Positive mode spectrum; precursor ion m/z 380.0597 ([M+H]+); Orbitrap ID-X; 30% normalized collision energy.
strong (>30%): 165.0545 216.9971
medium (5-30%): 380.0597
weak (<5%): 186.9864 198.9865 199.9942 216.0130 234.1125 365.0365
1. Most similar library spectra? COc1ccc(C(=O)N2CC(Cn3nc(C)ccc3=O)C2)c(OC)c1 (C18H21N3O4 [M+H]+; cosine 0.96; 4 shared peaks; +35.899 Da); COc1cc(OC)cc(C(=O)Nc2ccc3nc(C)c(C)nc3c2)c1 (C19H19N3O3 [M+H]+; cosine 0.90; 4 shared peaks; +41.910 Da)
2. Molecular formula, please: C16H18BrN3O3
3. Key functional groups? amide; methoxy; benzene ring; pyrazole; aryl bromide
4. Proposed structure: COc1cccc(C(=O)N2CC(Cn3cc(Br)cn3)C2)c1OC
